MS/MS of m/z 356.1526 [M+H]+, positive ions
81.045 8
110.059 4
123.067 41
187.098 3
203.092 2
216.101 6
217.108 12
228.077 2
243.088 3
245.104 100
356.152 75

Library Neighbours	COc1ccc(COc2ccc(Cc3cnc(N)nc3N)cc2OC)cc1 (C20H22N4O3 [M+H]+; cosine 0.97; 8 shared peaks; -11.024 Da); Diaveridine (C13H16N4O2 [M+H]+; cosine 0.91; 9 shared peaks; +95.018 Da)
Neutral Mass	355.1445
Candidate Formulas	C15H19F2N5O3 (-0.8 ppm), C12H23ClF5N3O (+1.0 ppm), C12H26ClN5O3S (+2.4 ppm), C18H18FN5O2 (+2.5 ppm), C18H27ClNO2P (-4.1 ppm); 57 CHNOPSFCl formulas within 10 ppm
Formula	C18H18FN5O2
Smiles	COc1cc(Cc2cnc(N)nc2N)ccc1OCc1cccnc1F
Instrument	Bruker timsTOF Pro 2
Collision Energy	stepped 20/40/60 eV
Ccs	175.3
